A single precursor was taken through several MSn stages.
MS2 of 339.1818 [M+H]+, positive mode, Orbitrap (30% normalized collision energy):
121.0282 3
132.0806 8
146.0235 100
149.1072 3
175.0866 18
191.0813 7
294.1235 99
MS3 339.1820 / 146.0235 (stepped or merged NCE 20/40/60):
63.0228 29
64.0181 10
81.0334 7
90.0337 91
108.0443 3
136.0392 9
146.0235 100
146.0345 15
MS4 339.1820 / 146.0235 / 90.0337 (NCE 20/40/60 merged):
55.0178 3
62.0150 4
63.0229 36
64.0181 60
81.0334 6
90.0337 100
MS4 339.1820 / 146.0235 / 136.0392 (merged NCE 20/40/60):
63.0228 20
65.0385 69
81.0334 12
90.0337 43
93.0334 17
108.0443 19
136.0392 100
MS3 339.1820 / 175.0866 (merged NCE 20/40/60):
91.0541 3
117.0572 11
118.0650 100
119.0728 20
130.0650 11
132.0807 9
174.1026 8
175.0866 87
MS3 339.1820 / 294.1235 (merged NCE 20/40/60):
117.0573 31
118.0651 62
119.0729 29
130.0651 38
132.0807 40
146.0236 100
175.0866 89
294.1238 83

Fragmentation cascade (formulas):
C19H23N4O2+, minus C11H19N3 gives C8H4NO2+, minus C2O2 gives C6H4N+
C19H23N4O2+, minus C9H12N2O gives C10H11N2O+
C19H23N4O2+, minus C2H7N gives C17H16N3O2+
FORMULA	C19H22N4O2
SMILES	CCNC(=O)c1ccc(NC(=O)N2CCCC2c2cccnc2)cc1
